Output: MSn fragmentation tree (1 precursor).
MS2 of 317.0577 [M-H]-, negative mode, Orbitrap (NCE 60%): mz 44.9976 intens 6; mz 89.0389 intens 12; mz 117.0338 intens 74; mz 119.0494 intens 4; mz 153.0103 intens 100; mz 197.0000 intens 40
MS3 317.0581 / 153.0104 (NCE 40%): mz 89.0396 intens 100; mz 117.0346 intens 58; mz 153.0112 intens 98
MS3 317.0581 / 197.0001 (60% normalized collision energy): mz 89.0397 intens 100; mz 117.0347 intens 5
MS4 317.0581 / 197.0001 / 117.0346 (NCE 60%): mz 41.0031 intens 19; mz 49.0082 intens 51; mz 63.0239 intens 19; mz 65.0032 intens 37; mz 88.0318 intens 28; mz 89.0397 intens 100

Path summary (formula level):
C17H14ClO4-, minus C9H8O3 gives C8H6ClO-
C17H14ClO4-, minus C8H8O gives C9H6ClO3-, minus CHClO2 gives C8H5O-
Formula	C17H15ClO4
Smiles	C(Cc1cccc(O)c1)OC(=O)C=Cc1ccc(Cl)c(O)c1
